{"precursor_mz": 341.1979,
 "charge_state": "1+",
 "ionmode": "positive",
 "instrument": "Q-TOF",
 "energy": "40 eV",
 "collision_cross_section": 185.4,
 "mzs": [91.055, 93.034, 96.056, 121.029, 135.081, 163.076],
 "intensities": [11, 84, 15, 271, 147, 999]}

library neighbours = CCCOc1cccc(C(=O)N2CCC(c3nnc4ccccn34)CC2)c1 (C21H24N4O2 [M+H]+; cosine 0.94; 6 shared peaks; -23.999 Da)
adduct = [M+H]+
candidate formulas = C16H33FO2S2 (+0.1 ppm), C19H24N4O2 (+2.1 ppm), C9H22F2N10O2 (+3.2 ppm), C24H24N2 (-9.8 ppm); 39 CHNOPSFCl formulas within 10 ppm
formula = C19H24N4O2
fragments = 163.076 C10H11O2+, 135.081 C9H11O+, 121.029 C7H5O2+, 93.034 C6H5O+
rdbe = 10
smiles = CCCOc1cccc(C(=O)N2CCC(Nc3cccnn3)CC2)c1
